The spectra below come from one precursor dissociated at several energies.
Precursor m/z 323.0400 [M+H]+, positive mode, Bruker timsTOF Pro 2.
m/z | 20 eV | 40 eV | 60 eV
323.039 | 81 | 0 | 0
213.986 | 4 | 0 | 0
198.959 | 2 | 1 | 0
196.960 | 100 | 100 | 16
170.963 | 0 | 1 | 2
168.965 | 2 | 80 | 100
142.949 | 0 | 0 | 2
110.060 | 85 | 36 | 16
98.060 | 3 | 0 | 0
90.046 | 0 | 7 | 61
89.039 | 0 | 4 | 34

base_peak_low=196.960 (C8H6BrO+); base_peak_high=168.965 (C7H6Br+)
Q: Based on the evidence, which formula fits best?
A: C14H15BrN2O2
Q: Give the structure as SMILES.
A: Cc1cc(Br)cc(C(=O)NCc2nc(C)c(C)o2)c1
